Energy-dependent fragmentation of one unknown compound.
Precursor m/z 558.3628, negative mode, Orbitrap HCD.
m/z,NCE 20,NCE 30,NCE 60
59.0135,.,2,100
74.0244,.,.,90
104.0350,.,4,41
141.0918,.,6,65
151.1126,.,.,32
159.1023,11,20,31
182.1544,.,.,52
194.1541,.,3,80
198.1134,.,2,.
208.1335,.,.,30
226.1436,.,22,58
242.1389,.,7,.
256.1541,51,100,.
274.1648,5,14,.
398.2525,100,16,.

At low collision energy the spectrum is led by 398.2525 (C21H36NO6-); at high energy, 59.0135 (C2H3O2-) takes over.
- What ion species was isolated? [M-H]-
- Fragmentation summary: 398.2525 C21H36NO6-; 274.1648 C13H24NO5-; 256.1541 C13H22NO4-; 226.1436 C12H20NO3-; 208.1335 C12H18NO2-; 194.1541 C12H20NO-; 182.1544 C11H20NO-; 159.1023 C8H15O3-
- Anyone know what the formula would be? C29H53NO9
- Output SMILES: CC(C)CCCCC(CC(=O)NC(CO)C(=O)O)OC(=O)CC(CCC(C)C)OC(=O)CC(O)CCC(C)C
